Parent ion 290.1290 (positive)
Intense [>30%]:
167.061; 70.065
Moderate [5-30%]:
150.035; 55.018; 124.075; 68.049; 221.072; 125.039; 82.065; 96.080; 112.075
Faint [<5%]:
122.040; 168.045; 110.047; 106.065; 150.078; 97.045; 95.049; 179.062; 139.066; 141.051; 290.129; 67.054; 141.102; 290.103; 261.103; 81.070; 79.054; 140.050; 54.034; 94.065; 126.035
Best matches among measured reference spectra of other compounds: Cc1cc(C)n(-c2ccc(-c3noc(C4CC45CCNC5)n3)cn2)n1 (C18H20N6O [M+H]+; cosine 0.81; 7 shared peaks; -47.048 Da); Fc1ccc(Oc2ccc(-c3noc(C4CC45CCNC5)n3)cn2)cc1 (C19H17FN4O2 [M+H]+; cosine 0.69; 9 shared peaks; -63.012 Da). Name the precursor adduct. [M+H]+. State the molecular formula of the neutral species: C15H16FN3O2. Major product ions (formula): 221.072 C11H10FN2O2+; 167.061 C8H8FN2O+; 125.039 C7H6FO+; 70.065 C4H8N+; 68.049 C4H6N+. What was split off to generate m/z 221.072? C4H7N. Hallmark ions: 70.065 = pyrrolinium (proline/pyrrolidine immonium). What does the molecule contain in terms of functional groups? secondary amine; benzene ring; pyrrolidine; aryl fluoride. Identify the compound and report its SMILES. Fc1ccc(OCc2noc(C3CC34CCNC4)n2)cc1. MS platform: Orbitrap ID-X. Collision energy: NCE 30.
